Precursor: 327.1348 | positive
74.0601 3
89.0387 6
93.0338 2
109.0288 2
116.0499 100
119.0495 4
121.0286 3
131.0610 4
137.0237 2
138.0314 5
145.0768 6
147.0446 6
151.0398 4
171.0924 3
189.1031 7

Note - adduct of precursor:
[M+H]+
Exact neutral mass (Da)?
326.1267
Formulas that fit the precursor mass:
C11H24ClN4O3P (+0.2 ppm), C18H18N2O4 (+2.7 ppm), C17H23ClO4 (-3.0 ppm), C19H19FN2S (+6.8 ppm), C15H22N2O4S (-7.7 ppm); 55 CHNOPSFCl formulas within 10 ppm
Give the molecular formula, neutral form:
C18H18N2O4
What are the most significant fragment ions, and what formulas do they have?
189.1031 C11H13N2O+; 147.0446 C9H7O2+; 145.0768 C9H9N2+; 138.0314 C7H6O3+; 131.0610 C8H7N2+; 119.0495 C8H7O+; 116.0499 C8H6N+; 89.0387 C7H5+
SMILES:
N#Cc1cccc(CNCC(O)COc2ccc3c(c2)OCO3)c1
Instrument:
Bruker timsTOF Pro 2
Energy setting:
40 eV
Collision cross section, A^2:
179.0
